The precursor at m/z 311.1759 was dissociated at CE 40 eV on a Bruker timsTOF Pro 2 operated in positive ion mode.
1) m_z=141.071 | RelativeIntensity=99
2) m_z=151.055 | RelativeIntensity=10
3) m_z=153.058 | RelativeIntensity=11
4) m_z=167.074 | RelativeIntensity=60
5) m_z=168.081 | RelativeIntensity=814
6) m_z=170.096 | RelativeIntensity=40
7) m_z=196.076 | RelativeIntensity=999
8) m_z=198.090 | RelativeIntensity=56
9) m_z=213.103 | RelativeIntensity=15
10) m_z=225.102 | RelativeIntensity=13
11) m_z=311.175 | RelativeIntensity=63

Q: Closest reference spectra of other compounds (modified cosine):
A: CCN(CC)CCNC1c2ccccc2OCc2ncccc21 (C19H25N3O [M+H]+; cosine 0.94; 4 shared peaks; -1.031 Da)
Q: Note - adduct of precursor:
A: [M+H]+
Q: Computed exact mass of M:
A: 310.1681
Q: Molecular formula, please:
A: C19H22N2O2
Q: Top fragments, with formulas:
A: 196.076 C13H10NO+; 170.096 C12H12N+; 168.081 C12H10N+; 167.074 C12H9N+
Q: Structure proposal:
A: Cc1nc(-c2ccccc2)ccc1C(=O)NCCC1CCCO1
Q: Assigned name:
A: 2-methyl-N-[2-(oxolan-2-yl)ethyl]-6-phenylpyridine-3-carboxamide
